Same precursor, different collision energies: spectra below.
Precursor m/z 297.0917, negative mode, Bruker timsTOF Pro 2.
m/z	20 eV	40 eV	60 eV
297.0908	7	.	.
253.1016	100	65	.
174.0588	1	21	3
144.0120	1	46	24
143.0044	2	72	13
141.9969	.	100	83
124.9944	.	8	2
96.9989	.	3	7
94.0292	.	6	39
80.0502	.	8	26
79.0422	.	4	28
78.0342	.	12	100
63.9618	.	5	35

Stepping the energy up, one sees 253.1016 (C12H17N2O2S-) lose its lead to 78.0342 (C5H4N-).
{"adduct": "[M-H]-", "fragments": "253.1016 C12H17N2O2S-, 174.0588 C7H12NO2S-, 144.0120 C5H6NO2S-, 143.0044 C5H5NO2S-, 141.9969 C5H4NO2S-, 94.0292 C5H4NO-, 80.0502 C5H6N-, 78.0342 C5H4N-", "formula": "C13H18N2O4S", "smiles": "Cn1cc(S(=O)(=O)N2CC3CCCC3C2)cc1C(=O)O", "name": "1-methyl-4-{octahydrocyclopenta[c]pyrrole-2-sulfonyl}-1H-pyrrole-2-carboxylic acid"}
